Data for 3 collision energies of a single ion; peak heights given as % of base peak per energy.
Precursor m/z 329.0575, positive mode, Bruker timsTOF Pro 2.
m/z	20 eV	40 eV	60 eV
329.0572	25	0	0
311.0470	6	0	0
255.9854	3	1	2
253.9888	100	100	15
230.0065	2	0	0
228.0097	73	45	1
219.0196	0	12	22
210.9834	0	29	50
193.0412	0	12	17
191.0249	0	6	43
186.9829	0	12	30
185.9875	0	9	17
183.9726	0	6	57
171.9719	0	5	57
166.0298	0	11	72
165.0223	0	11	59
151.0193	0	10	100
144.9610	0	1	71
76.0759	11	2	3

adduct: [M+H]+
fragments: 253.9888 C10H6Cl2N3O+, 228.0097 C9H8Cl2N3+, 210.9834 C9H5Cl2N2+, 144.9610 C6H3Cl2+, 76.0759 C3H10NO+
formula: C13H14Cl2N4O2
smiles: O=C(NCCCO)Nc1ccn(-c2ccc(Cl)cc2Cl)n1
